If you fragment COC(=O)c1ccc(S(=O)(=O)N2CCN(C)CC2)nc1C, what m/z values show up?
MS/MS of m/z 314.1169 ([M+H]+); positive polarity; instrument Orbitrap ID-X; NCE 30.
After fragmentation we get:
Product m/z: 44.0495 56.0495 58.0651 70.0651 97.0762 99.0916 100.0995 152.0706 161.0712 168.0655 193.0973 314.1168
INTENSITY: 3 5 90 6 2 54 100 4 3 3 16 27
